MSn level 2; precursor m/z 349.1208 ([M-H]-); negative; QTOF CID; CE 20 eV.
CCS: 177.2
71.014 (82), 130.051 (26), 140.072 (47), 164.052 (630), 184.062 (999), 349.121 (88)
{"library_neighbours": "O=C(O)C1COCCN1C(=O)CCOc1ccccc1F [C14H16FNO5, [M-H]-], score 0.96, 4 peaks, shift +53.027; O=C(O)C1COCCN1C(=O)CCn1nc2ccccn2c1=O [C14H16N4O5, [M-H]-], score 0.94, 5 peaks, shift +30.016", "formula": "C17H19FN2O5", "fragments": "184.062 C8H10NO4-; 164.052 C9H7FNO-; 140.072 C7H10NO2-; 71.014 C3H3O2-", "groups": "carboxylic acid, amide, lactam, benzene ring, morpholine, aryl fluoride", "smiles": "O=C(O)C1COCCN1C(=O)CCN1C(=O)CCc2cc(F)ccc21"}
